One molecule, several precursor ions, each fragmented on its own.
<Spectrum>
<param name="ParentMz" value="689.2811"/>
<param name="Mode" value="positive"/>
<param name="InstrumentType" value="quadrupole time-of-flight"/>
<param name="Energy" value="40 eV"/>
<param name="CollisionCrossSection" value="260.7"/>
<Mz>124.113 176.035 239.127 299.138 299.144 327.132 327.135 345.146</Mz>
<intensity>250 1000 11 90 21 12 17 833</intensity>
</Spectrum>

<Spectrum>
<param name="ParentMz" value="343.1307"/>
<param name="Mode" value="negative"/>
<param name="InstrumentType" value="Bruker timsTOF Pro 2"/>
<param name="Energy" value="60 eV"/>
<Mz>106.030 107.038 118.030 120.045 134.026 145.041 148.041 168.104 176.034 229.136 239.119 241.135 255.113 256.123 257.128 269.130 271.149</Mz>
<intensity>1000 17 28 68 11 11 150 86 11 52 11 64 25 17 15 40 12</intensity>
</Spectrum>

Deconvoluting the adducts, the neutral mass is 344.1369 from 689.2811 as [2M+H]+; 344.1380 from 343.1307 as [M-H]-.
State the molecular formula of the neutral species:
C18H20N2O5
Interpreted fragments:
from the [2M+H]+ precursor, 345.146 C18H21N2O5+, 299.138 C17H19N2O3+, 176.035 C9H6NO3+, 124.113 C8H14N+
Report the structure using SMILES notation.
O=C1COc2cc(C(=O)N3C(C(=O)O)CC4CCCCC43)ccc2N1
